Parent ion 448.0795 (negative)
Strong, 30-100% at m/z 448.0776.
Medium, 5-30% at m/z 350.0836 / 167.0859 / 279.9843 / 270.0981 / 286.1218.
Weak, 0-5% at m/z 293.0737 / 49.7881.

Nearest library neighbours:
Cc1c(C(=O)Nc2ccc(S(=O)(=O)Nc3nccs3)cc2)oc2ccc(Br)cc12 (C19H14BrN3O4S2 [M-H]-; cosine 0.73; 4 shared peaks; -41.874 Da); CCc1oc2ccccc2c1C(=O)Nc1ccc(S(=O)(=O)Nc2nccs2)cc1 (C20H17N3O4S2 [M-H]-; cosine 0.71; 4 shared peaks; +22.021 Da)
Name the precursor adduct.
[M-H]-
What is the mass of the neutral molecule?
449.0868
Assigned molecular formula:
C23H19N3O3S2
Fragment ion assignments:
279.9843 C10H6N3O3S2-
Moieties:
amide, sulfonamide, benzene ring, thiazole
Which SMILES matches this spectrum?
O=C(Nc1ccc(S(=O)(=O)Nc2nccs2)cc1)C(c1ccccc1)c1ccccc1
Instrument:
Orbitrap ID-X
CE:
NCE 20
